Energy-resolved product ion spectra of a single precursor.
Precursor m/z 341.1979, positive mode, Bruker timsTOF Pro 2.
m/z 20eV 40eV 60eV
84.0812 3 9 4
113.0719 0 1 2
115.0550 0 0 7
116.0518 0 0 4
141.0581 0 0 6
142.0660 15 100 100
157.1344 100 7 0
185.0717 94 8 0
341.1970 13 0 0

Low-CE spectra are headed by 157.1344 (C8H17N2O+); high-CE spectra are headed by 142.0660 (C10H8N+).
- Adduct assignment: [M+H]+
- Determine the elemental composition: C19H24N4O2
- Any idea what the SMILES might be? CC(=O)N(C)C1CCN(C(=O)NCc2cccc3cccnc23)CC1
